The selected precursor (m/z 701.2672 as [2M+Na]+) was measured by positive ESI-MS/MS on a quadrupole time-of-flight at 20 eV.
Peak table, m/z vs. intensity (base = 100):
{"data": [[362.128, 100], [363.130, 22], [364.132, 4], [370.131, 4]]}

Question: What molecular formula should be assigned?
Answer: C19H18FN3O2
